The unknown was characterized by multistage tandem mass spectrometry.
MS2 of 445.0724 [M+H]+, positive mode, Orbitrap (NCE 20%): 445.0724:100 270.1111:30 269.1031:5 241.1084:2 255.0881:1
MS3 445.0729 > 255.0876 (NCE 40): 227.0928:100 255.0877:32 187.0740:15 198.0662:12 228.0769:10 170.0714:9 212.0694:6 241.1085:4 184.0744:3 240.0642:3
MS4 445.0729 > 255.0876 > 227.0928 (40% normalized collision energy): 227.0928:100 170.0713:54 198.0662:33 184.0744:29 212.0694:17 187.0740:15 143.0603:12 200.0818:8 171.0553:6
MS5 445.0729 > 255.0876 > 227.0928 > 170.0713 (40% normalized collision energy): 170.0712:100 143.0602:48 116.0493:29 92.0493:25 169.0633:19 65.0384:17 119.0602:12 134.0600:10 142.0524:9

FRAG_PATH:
C20H18ClN4O4S+ -(C7H7ClO2S)-> C13H11N4O2+ -(CO)-> C12H11N4O+
{"formula": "C20H17ClN4O4S", "smiles": "COc1ccc2nc(-c3ccc(OC)c(NS(=O)(=O)c4ccccc4Cl)c3)cn2n1"}
